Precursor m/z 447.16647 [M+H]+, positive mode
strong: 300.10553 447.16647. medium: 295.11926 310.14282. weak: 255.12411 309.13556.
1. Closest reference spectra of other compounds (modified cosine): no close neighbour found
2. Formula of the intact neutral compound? C24H22N4O5
3. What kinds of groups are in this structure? amide, methoxy, benzene ring, imidazole
4. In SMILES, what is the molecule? COc1ccc2nc(-c3ccc(C)c(NC(=O)C(C)Oc4ccc5c(c4)OCO5)c3)cn2n1
5. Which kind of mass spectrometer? Orbitrap ID-X
6. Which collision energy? NCE 20%
